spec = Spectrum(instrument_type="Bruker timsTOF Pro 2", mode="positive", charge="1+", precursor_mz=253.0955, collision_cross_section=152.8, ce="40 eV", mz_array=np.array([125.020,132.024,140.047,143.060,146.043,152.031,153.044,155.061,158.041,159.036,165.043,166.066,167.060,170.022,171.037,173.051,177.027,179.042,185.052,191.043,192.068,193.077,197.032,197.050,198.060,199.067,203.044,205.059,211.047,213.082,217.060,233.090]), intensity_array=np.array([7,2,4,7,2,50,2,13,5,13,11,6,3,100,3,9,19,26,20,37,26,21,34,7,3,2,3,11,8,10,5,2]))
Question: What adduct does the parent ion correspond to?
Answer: [M+H-H2O]+
Question: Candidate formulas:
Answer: C13H13F3N2O (+2.9 ppm), C8H14N8OS (-8.7 ppm), C8H16F2N4O2S (+9.6 ppm); 30 CHNOPSFCl formulas within 10 ppm
Question: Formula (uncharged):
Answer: C13H13F3N2O
Question: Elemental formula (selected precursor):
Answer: C13H12F3N2+
Question: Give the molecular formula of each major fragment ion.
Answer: 191.043 C10H5F2N2+, 170.022 C8H3F3N+, 152.031 C8H4F2N+
Question: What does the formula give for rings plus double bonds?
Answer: 7
Question: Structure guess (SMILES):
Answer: C1CC1C(O)CNc1cc(C#N)ccc1C(F)(F)F
